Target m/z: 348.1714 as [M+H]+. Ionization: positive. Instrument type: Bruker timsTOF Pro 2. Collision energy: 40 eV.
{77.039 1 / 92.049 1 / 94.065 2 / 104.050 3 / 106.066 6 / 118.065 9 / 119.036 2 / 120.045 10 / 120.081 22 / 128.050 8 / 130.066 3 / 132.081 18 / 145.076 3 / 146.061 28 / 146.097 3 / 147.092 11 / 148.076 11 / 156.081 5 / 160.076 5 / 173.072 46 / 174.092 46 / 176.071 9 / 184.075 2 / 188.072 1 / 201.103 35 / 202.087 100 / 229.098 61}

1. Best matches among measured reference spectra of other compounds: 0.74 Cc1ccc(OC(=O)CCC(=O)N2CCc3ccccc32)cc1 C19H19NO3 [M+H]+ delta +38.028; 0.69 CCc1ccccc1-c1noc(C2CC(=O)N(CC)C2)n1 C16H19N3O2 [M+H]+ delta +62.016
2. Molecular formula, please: C21H21N3O2
3. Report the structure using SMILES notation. N#CCCN(C(=O)CCC(=O)N1CCc2ccccc21)c1ccccc1
4. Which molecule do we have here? N-(2-cyanoethyl)-4-(2,3-dihydro-1H-indol-1-yl)-4-oxo-N-phenylbutanamide
